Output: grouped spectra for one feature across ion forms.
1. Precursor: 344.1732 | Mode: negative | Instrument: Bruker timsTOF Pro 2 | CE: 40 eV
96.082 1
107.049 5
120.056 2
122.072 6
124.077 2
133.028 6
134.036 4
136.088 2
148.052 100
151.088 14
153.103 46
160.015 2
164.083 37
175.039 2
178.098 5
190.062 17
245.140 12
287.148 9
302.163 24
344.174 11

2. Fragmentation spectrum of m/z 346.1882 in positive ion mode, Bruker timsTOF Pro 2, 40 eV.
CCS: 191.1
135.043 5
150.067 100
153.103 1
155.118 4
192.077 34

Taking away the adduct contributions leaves 345.1805 from 344.1732 as [M-H]-; 345.1809 from 346.1882 as [M+H]+.
Question: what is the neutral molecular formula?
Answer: C17H23N5O3
Question: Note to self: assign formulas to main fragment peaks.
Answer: from the [M+H]+ precursor, 192.077 C9H10N3O2+; 155.118 C8H15N2O+; 150.067 C7H8N3O+; 135.043 C8H7O2+
Question: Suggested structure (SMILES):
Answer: CC(=O)N(C)c1ccc(NC(=O)N2CCCC3C(=O)N(C)CC32)cn1
